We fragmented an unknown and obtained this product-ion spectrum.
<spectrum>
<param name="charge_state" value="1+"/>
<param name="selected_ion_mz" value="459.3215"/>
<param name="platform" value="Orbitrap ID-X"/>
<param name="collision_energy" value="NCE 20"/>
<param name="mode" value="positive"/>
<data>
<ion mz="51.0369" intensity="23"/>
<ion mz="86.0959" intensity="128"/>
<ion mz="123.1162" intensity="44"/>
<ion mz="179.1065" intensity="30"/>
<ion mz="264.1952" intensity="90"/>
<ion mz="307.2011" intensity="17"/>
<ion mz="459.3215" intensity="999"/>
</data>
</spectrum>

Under [M+H]+, neutral M equals 459.3215 - 1.0073 = 458.3142 Da.
Only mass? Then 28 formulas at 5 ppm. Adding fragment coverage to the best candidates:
C27H42N2O4 -0.5 ppm, 93%
C22H43ClN6O2 +1.4 ppm, 93%
C21H43N6O3P +1.7 ppm, 93%
C20H42N8O2S -2.0 ppm, 93%
C20H39FN8O3 +2.9 ppm, 93%
Coverage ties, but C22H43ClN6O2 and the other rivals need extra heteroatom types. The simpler C27H42N2O4 is right (-0.5 ppm; RDBE 8).
Subformula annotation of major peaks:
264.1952 C16H26NO2+, loss of C11H17NO2
123.1162 C9H15+, loss of C18H28N2O4
86.0959 C5H12N+, loss of C22H31NO4
Chemotaxonomic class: Monoterpenoids
Hence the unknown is CC12CCC(C(=O)NCCCCCNC(=O)C34CCC(C)(C(=O)C3)C4(C)C)(CC1=O)C2(C)C, corresponding to C27H42N2O4.
